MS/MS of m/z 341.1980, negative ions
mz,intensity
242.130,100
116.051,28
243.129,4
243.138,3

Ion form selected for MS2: [M-H]-. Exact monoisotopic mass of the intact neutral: 342.2056. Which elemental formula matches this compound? C19H26N4O2. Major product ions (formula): 242.130 C14H16N3O-, 116.051 C8H6N-. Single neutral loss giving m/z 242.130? C5H9NO. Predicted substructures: amide; nitrile; urea; benzene ring; piperidine. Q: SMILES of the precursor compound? CC(C)(C)NC(=O)N1CCC(NC(=O)c2cccc(CC#N)c2)CC1. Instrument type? Bruker timsTOF Pro 2. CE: 20/40/60 eV combined. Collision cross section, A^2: 199.6.
